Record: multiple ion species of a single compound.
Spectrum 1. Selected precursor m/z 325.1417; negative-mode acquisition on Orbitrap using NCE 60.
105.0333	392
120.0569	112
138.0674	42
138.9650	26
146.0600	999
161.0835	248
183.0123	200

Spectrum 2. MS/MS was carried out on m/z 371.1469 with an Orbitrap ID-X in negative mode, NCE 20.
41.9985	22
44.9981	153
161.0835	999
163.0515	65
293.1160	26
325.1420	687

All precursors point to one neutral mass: 326.1490 from 325.1417 as [M-H]-; 326.1487 from 371.1469 as [M+HCOO]-.
Which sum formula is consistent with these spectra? C16H18N6O2. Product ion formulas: from the [M-H]- precursor, 161.0835 C8H9N4-, 138.0674 C6H8N3O-, 120.0569 C6H6N3-. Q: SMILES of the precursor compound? COc1ncccc1CNC(=O)Nc1cnc2c(c1)c(C)nn2C.
